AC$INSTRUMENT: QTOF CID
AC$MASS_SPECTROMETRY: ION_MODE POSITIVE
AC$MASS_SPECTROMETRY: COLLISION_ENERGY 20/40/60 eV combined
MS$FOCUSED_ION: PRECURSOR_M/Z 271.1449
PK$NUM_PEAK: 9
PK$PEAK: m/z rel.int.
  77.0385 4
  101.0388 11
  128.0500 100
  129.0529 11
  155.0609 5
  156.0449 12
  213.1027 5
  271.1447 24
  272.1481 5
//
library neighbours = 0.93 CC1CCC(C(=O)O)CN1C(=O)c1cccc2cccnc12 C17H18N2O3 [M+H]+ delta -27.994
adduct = [M+H]+
formula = C16H18N2O2
fragments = 213.1027 C13H13N2O+; 156.0449 C10H6NO+; 155.0609 C10H7N2+; 128.0500 C9H6N+; 77.0385 C6H5+
rdbe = 9
smiles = CC1COCC(C)N1C(=O)c1nccc2ccccc12
